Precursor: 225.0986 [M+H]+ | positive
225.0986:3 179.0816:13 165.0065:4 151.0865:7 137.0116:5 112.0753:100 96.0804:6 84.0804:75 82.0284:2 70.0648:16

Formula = C9H12N4O3
Rdbe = 6
Smiles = C1CCN(C(=O)Cn2cc(C(=O)O)nn2)C1
Instrument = Orbitrap ID-X
Collision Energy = 30% (normalized)
